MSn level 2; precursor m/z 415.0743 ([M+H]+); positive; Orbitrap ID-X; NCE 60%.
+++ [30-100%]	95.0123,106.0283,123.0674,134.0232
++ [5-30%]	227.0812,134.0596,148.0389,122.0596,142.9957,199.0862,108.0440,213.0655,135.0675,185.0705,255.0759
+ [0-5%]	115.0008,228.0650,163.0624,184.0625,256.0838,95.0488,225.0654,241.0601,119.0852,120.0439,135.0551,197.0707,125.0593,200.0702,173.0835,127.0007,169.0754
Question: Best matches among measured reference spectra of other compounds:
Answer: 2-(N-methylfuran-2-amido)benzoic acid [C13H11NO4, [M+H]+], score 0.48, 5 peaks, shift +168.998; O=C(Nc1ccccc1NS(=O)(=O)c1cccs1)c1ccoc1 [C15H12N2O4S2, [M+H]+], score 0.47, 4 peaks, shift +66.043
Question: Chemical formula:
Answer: C20H15FN2O5S
Question: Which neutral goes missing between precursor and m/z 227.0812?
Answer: C7H5FO3S
Question: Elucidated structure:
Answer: O=S(=O)(c1ccc(F)cc1)c1nc(-c2ccco2)oc1Nc1ccc(OC)cc1
